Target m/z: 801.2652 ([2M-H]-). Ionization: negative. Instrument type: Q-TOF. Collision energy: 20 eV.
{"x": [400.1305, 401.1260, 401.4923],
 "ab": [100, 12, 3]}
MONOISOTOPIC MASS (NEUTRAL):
401.1351
So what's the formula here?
C21H18F3N3O2
